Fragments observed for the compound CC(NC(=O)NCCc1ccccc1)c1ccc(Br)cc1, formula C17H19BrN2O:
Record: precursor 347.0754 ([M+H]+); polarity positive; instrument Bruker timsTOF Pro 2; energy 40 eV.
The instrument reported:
77.039: 0.032
78.047: 0.033
79.054: 0.032
103.055: 0.088
104.063: 0.728
105.070: 1.000
122.096: 0.022
165.103: 0.020
182.981: 0.387
